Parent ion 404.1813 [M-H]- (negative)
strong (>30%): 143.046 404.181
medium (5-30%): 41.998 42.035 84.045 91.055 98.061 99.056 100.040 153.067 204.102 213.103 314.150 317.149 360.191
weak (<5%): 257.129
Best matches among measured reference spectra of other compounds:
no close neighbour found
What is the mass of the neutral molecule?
405.1900
Which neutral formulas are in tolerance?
C14H28N7O5P (-0.9 ppm), C14H28FN9S2 (-1.8 ppm), C20H27N3O6 (-3.5 ppm), C11H29FN7O6P (-3.8 ppm), C12H29ClFN7O5 (-4.2 ppm); 47 CHNOPSFCl formulas within 5 ppm
Which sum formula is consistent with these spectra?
C20H27N3O6
Which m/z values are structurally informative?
41.998 = cyanate
Can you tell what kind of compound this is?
Carboxylic acids and derivatives / Amino acids, peptides, and analogues
Which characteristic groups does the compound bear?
carboxylic acid; ester; amide; imide; secondary amine; urea; benzene ring
State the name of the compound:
imidapril
Structural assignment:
CCOC(=O)C(CCc1ccccc1)NC(C)C(=O)N1C(=O)N(C)CC1C(=O)O
Instrument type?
Orbitrap ID-X, MSn scans merged into one pseudo-MS2
Energy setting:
stepped or merged NCE 20/30/40/60
